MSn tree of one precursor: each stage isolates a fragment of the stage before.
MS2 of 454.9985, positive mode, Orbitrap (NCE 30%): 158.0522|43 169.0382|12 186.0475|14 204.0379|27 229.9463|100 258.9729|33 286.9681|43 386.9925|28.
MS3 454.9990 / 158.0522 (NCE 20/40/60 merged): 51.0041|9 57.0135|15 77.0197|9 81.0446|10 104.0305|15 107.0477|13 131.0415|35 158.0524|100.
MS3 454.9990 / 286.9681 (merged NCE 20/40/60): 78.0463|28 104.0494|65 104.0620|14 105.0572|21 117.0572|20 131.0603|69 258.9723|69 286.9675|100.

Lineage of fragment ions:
C14H12F4IN4O+, minus C8H6F2INO gives C6H6F2N3+
C14H12F4IN4O+, minus C5H4F4N2 gives C9H8IN2O+
In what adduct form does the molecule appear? [M+H]+. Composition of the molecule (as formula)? C14H11F4IN4O. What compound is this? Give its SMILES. O=C(Cn1nc(C(F)F)cc1C(F)F)NN=Cc1cccc(I)c1.
